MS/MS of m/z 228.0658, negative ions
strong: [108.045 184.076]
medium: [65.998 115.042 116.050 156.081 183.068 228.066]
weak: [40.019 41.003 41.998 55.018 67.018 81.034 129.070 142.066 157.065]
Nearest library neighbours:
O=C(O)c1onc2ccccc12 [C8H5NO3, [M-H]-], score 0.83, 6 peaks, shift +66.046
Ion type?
[M-H]-
Which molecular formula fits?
C13H11NO3
Rings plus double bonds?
9
Compound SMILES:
O=C(O)c1c(-c2ccccc2)noc1C1CC1
MS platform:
Orbitrap ID-X
Energy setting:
stepped or merged NCE 15/20/60
